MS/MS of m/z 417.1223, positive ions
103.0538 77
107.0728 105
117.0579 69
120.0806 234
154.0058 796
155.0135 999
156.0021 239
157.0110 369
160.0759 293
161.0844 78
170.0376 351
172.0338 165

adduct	[M+H]+
neutral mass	416.1139
formula	C21H21ClN2O5
fragments	170.0376 C8H9ClNO+; 160.0759 C10H10NO+; 155.0135 C10H3O2+; 154.0058 C7H5ClNO+; 120.0806 C8H10N+
diagnostic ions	120.0806 = phenylalanine immonium
groups	carboxylic acid, amide, lactam, methoxy, benzene ring, aryl chloride
smiles	COc1ccc(Cl)cc1N1CC(C(=O)NC(Cc2ccccc2)C(=O)O)CC1=O
instrument	Bruker timsTOF Pro 2
collision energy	60 eV
ccs	194.1
